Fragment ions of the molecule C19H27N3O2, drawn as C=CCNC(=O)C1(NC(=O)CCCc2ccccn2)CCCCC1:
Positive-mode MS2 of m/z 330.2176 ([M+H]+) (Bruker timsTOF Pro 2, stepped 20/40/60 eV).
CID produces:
148.0766=999 "C9H10NO+"; 120.0817=691 "C8H10N+"; 273.1602=177 "C16H21N2O2+"
330.2178=96 "C19H28N3O2+"; 92.0502=86 "C6H6N+"; 147.0925=63 "C9H11N2+"
